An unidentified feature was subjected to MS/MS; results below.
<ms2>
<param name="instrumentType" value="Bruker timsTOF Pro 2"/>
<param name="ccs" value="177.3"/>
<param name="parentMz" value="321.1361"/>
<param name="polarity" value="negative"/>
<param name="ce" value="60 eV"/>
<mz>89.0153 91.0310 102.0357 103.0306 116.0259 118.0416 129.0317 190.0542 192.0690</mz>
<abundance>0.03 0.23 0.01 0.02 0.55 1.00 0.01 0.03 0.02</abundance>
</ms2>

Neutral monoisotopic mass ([M-H]-): 321.1361 + 1.0073 = 322.1434 Da
Accurate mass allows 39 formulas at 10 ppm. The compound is C18H18N4O2 (+1.2 ppm, 12 rings plus double bonds).
Subformula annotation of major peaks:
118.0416 C6H4N3-, loss of C12H13NO2
116.0259 C6H2N3-, loss of C12H15NO2
91.0310 C5H3N2-, loss of C13H14N2O2
89.0153 C5HN2-, loss of C13H16N2O2
Portions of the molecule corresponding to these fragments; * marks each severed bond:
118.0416 *Nc1ccc(C#N)cn1
116.0259 *Nc1ccc(C#N)cn1
91.0310 *Nc1ccc(*)cn1
89.0153 *Nc1ccc(*)cn1
All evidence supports C18H18N4O2 with the connectivity N#Cc1ccc(NCc2cccc(C(=O)N3CCOCC3)c2)nc1.
